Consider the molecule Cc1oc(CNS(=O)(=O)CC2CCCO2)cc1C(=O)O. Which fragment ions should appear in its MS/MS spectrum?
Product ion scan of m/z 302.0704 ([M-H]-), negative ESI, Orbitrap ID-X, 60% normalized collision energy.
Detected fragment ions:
strong: 110.0606 [C6H8NO-]; 79.9806 [H2NO2S-]; 63.9619 [O2S-]; 78.9728 [HNO2S-]; 164.0381 [C5H10NO3S-]; 81.0215
medium: 93.0340 [C6H5O-]; 64.9697 [HO2S-]; 61.9701 [NOS-]; 149.0273 [C5H9O3S-]
weak: 93.9599; 108.0450 [C6H6NO-]
